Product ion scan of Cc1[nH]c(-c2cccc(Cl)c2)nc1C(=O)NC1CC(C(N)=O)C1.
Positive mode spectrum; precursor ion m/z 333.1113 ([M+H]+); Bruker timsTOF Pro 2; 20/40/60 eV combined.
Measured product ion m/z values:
333.1120	9	C16H18ClN4O2+
316.0855	56	C16H15ClN3O2+
219.0326	100	C11H8ClN2O+
218.0483	10	C11H9ClN3+
191.0370	3	C10H8ClN2+
178.0057	13
164.0267	20
150.0108	8
138.0109	5
137.0159	4
115.0868	3	C5H11N2O+
98.0603	6	C5H8NO+
Collision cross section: 183.9
